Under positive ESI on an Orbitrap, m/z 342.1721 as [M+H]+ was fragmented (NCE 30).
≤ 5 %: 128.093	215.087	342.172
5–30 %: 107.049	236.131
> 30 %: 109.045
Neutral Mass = 341.1652
Fragments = 109.045 C7H6F+, 107.049 C7H7O+
Diagnostic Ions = 109.045 = fluorobenzyl
Formula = C18H20FN5O
Rdbe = 11
Groups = aniline nitrogen; benzene ring; aryl fluoride
Smiles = CCCn1nnnc1NCc1ccccc1OCc1ccc(F)cc1
